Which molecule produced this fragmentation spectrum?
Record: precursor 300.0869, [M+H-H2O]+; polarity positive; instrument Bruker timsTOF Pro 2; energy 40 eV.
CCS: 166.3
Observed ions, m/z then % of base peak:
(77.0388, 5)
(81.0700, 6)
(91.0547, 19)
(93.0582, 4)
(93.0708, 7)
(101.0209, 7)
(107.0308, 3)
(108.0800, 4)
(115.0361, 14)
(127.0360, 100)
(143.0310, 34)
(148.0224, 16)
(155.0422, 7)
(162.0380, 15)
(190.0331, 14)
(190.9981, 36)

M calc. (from [M+H-H2O]+): 300.0869 + 17.0033 = 317.0902 Da
Accurate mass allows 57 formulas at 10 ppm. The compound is C14H17F2NO3S (+1.5 ppm, 6 rings plus double bonds).
Subformula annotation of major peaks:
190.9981 C7H5F2O2S+, loss of C7H11N
190.0331 C7H9FNO2S+, loss of C7H7F
162.0380 C6H9FNOS+, loss of C8H7FO
127.0360 C7H5F2+, loss of C7H11NO2S
115.0361 C6H5F2+, loss of C8H11NO2S
108.0800 C7H10N+, loss of C7H6F2O2S
91.0547 C7H7+, loss of C7H9F2NO2S
81.0700 C6H9+, loss of C8H7F2NO2S
77.0388 C6H5+, loss of C8H11F2NO2S; phenyl
Bond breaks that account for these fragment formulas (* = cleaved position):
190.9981 *S(=O)(=O)c1cc(F)c(C)cc1F
127.0360 *c1cc(F)c(C)cc1F
115.0361 *c1cc(F)c(*)cc1F
The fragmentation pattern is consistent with Cc1cc(F)c(S(=O)(=O)NCC2CC3CCC2O3)cc1F, formula C14H17F2NO3S.
